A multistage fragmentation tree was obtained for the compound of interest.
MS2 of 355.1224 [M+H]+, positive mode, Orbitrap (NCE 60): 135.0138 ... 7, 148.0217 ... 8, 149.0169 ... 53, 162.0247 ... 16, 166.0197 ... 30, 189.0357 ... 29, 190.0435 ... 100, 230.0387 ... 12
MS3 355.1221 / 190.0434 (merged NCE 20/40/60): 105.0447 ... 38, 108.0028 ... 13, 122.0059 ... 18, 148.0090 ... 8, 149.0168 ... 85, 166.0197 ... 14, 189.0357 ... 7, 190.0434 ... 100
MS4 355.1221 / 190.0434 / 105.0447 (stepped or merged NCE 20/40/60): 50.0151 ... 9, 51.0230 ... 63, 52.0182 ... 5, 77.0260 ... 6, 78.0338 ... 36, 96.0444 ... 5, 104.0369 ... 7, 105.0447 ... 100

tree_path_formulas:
C18H19N4O2S+, minus C9H11NO2 gives C9H8N3S+
- Formula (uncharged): C18H18N4O2S
- Molecular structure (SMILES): Cc1ccccc1OCc1nnc(SCC(N)=O)n1-c1ccccc1
- Which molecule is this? A2ti-2
